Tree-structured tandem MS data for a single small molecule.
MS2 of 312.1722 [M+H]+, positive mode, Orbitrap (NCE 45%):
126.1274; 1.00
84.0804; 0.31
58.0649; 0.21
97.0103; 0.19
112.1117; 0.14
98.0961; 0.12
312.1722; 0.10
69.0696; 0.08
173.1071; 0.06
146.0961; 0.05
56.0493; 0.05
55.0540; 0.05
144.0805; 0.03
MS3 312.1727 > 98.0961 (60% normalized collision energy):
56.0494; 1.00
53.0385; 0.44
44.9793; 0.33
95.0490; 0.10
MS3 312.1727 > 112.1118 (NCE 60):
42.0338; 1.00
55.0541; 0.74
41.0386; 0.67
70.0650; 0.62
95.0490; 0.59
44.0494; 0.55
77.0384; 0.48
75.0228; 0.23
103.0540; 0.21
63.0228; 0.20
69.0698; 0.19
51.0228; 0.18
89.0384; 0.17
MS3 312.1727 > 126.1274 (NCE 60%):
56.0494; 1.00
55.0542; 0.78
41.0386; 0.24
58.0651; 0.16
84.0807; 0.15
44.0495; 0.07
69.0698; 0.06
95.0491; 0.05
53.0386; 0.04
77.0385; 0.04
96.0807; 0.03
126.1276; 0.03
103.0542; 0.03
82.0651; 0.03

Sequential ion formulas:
C17H27ClNO2+ -(C11H15ClO2)-> C6H12N+
C17H27ClNO2+ -(C10H13ClO2)-> C7H14N+
C17H27ClNO2+ -(C9H11ClO2)-> C8H16N+
Which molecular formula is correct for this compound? C17H26ClNO2. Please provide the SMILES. Cc1cc(Cl)ccc1OCCOCCN1CCC(C)CC1.
